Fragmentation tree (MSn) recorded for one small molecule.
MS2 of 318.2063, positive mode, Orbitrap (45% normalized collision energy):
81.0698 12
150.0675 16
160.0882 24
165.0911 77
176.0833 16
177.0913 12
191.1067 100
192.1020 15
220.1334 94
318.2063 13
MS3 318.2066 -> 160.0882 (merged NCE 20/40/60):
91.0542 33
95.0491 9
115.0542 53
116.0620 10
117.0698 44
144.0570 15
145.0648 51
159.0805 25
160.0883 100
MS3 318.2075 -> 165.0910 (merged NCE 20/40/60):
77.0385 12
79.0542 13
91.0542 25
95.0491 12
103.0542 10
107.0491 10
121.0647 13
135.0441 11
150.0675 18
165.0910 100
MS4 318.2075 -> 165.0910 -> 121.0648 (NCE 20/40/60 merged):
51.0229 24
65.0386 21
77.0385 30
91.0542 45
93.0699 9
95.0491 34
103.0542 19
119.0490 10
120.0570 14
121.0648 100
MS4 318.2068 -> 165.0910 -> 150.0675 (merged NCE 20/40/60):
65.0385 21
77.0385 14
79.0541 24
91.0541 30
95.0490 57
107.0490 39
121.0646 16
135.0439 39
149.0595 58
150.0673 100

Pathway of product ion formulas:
C19H28NO3+ -(C8H16NO2)-> C11H12O+
C19H28NO3+ -(C9H15NO)-> C10H13O2+ -(C2H4O)-> C8H9O+
C19H28NO3+ -(C9H15NO)-> C10H13O2+ -(CH3)-> C9H10O2+
1. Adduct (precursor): [M+H]+
2. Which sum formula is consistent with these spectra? C19H27NO3
3. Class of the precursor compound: Tetrahydroisoquinolines
4. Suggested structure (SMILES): COc1cc2c(cc1OC)C1CC(=O)C(CC(C)C)CN1CC2
